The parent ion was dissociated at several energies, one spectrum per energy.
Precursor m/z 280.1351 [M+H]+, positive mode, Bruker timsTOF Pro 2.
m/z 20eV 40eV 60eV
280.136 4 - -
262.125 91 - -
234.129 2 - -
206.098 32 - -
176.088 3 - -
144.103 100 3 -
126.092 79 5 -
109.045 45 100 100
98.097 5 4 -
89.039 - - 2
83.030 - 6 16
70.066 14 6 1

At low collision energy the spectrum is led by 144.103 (C7H14NO2+); at high energy, 109.045 (C7H6F+) takes over.
Write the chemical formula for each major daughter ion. 262.125 C15H17FNO2+; 206.098 C12H13FNO+; 144.103 C7H14NO2+; 126.092 C7H12NO+; 109.045 C7H6F+; 70.066 C4H8N+. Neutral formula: C15H18FNO3. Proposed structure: CC(CN(C(=O)Cc1ccccc1F)C1CC1)C(=O)O. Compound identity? 3-[N-cyclopropyl-2-(2-fluorophenyl)acetamido]-2-methylpropanoic acid.
